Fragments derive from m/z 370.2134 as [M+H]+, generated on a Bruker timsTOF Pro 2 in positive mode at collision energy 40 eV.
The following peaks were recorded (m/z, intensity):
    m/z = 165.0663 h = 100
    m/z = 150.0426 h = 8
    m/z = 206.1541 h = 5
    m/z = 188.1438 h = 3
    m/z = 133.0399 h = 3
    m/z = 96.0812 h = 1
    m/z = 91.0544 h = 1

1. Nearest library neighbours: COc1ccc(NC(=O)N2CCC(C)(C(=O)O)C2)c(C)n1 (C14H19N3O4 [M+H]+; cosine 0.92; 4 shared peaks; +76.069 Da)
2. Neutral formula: C21H27N3O3
3. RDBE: 10
4. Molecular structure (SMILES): COc1ccc(NC(=O)N2CCCC(CO)(Cc3ccccc3)C2)c(C)n1
